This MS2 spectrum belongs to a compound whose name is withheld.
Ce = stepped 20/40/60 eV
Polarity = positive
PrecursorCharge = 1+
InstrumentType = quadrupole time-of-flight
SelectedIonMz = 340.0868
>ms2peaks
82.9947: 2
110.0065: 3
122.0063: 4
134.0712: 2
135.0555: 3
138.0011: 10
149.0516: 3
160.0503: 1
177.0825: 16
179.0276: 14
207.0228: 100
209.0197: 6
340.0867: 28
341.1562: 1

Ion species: [M+H]+
Give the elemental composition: C16H13N5O2S
Canonical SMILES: c12ncn(C)c(=O)c1c(C)c(C(=O)Nc1nc3ccccc3[nH]1)s2
